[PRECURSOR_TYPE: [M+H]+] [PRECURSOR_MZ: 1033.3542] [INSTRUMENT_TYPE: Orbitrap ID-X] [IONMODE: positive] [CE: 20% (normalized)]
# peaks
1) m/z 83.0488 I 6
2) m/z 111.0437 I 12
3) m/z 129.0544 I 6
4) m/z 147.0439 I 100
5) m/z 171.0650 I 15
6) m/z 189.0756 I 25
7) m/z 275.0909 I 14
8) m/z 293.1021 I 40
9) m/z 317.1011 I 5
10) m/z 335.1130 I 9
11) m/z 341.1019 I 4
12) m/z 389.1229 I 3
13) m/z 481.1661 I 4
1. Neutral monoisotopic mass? 1032.3475
2. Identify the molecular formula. C49H60O24
3. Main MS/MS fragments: 189.0756 C8H13O5+; 171.0650 C8H11O4+; 147.0439 C9H7O2+
4. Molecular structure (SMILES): CC(=O)OC1C(OC2C(C)OC(Oc3cc(O)c(C4OCC(O)C(O)C4OC4OC(C)C(O)C(O)C4O)c(O)c3C(=O)CCc3ccc(O)cc3)C(OC(=O)C=Cc3ccc(O)cc3)C2O)OC(C)C(O)C1O
